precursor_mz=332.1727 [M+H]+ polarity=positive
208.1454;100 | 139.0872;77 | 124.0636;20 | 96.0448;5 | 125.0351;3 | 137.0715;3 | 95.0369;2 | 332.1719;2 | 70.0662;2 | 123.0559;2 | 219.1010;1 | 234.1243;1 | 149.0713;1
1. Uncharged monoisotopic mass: 331.1644
2. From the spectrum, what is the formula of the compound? C16H21N5O3
3. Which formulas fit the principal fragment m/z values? 208.1454 C11H18N3O+; 139.0872 C7H11N2O+; 125.0351 C5H5N2O2+; 96.0448 C5H6NO+
4. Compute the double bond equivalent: 9
5. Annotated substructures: urea, pyridine, pyrrolidine
6. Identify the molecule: 3-{[2-(dimethylamino)pyridin-3-yl]oxy}-N-(4-methyl-1,2-oxazol-3-yl)pyrrolidine-1-carboxamide
7. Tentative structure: Cc1conc1NC(=O)N1CCC(Oc2cccnc2N(C)C)C1
8. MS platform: Bruker timsTOF Pro 2
9. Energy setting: stepped 20/40/60 eV
10. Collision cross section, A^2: 171.0
